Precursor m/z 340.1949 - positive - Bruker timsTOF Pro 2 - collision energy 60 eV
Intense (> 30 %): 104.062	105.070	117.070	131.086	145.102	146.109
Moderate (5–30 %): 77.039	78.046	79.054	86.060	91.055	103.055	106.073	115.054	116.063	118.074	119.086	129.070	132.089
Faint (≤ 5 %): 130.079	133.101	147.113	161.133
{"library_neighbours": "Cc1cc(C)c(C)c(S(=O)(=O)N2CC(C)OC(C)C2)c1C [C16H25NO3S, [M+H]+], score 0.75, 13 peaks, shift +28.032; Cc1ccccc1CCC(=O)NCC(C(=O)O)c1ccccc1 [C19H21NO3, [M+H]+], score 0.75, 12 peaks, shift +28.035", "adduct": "[M+H]+", "candidate_formulas": "C18H29NO3S (+2.4 ppm), C15H33NO3S2 (-7.6 ppm), C13H27F2N5OS (-8.3 ppm), C15H25N5O4 (-8.9 ppm), C15H31Cl2N3O (+9.5 ppm); 27 CHNOPSFCl formulas within 10 ppm", "formula": "C18H29NO3S", "fragments": "145.102 C11H13+, 131.086 C10H11+, 105.070 C8H9+", "groups": "amide; sulfone; benzene ring", "name": "N-[2-(4-tert-butylphenyl)ethyl]-2-(propane-1-sulfonyl)propanamide", "smiles": "CCCS(=O)(=O)C(C)C(=O)NCCc1ccc(C(C)(C)C)cc1"}
